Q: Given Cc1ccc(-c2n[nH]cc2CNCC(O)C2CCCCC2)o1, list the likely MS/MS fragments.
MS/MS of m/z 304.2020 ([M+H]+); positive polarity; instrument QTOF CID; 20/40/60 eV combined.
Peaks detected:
(106.0661 89);(116.0504 50);(118.0536 42) C7H6N2+;(119.0609 35) C7H7N2+
(132.0580 38) C7H6N3+;(133.0770 152) C8H9N2+;(161.0726 999) C9H9N2O+
CCS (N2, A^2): 176.3
